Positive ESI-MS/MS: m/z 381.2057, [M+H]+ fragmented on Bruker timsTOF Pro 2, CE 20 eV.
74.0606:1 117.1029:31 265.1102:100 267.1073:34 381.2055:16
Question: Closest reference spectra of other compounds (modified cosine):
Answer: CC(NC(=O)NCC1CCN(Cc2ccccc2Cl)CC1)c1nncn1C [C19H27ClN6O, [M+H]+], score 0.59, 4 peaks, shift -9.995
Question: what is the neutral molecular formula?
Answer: C19H29ClN4O2
Question: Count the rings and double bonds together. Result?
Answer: 7
Question: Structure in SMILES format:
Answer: CNC(=O)CCN(C)C(=O)NCC1CCN(Cc2ccccc2Cl)CC1
